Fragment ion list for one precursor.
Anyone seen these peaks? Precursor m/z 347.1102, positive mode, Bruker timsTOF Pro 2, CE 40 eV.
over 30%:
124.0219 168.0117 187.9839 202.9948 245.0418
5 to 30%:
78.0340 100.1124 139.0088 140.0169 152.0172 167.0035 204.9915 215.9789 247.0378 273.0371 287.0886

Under [M+H]+, neutral M equals 347.1102 - 1.0073 = 346.1029 Da.
Candidates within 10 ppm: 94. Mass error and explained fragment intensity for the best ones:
C13H20FN4O2PS +0.2 ppm, 89%
C13H22Cl2F2N2O2 +0.8 ppm, 58%
C12H16F2N6O2S +1.7 ppm, 96%
C14H22N2O4S2 +2.4 ppm, 96%
C10H18F3N4O4P +3.3 ppm, 60%
Candidate C14H22N2O4S2 preferred (+2.4 ppm, RDBE 5); candidates such as C12H16F2N6O2S achieve the same coverage only with more heteroatom kinds.
Sub-formulas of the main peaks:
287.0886 C12H19N2O2S2+, loss of C2H4O2
245.0418 C9H13N2O2S2+, loss of C5H10O2
215.9789 C7H6NO3S2+, loss of C7H17NO
187.9839 C6H6NO2S2+, loss of C8H17NO2
168.0117 C7H6NO2S+, loss of C7H17NO2S
140.0169 C6H6NOS+, loss of C8H17NO3S
124.0219 C6H6NS+, loss of C8H17NO4S
Final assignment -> methyl 2-({5-[bis(propan-2-yl)sulfamoyl]pyridin-2-yl}sulfanyl)acetate, C14H22N2O4S2, COC(=O)CSc1ccc(S(=O)(=O)N(C(C)C)C(C)C)cn1
